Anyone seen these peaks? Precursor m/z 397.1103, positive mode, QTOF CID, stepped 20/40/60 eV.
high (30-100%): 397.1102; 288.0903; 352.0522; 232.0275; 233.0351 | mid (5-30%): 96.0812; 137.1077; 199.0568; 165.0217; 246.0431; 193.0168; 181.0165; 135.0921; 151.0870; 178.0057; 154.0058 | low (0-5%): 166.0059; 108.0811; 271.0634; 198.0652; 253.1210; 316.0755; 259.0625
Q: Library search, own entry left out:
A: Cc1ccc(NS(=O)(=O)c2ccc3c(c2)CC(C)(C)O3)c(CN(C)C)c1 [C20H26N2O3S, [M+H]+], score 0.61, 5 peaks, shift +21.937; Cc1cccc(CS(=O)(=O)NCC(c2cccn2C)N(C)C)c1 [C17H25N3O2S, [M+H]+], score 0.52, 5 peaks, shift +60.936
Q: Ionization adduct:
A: [M+H]+
Q: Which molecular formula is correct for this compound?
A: C17H21ClN4O3S
Q: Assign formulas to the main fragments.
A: 352.0522 C15H15ClN3O3S+; 181.0165 C8H6ClN2O+; 165.0217 C8H6ClN2+; 137.1077 C8H13N2+; 135.0921 C8H11N2+
Q: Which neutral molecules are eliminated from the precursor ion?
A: C2H7N (dimethylamine or ethylamine) to 352.0522
Q: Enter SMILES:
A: CC1CCCc2nc(S(=O)(=O)Nc3cc(Cl)ccc3C(=O)N(C)C)cn21
